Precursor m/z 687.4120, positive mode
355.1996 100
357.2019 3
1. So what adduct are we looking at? [2M+Na]+
2. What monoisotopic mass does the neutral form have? 332.2100
3. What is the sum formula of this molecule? C19H28N2O3
4. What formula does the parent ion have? C38H56N4NaO6+
5. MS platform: Bruker timsTOF Pro 2
6. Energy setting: 20 eV
7. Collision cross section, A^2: 258.0
